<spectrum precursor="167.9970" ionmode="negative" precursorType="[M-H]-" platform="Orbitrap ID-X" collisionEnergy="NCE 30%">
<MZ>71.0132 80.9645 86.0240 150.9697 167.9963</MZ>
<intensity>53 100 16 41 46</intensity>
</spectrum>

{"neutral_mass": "169.0045", "formula": "C3H7NO5S", "class": "Organic acids and derivatives / Carboxylic acids and derivatives", "smiles": "S(=O)(=O)(O)CC(N)C(=O)O", "name": "L-Cysteic acid", "reported_from": "Homo sapiens"}
